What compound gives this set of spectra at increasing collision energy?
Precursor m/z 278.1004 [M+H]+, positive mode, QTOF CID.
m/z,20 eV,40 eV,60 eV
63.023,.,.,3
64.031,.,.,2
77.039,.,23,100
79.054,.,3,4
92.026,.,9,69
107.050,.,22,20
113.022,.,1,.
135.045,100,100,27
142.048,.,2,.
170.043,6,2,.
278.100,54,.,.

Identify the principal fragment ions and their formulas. 77.039 C6H5+. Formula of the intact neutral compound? C12H14F3NO3. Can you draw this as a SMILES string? COc1ccc(C(=O)N(C)CC(O)C(F)(F)F)cc1.
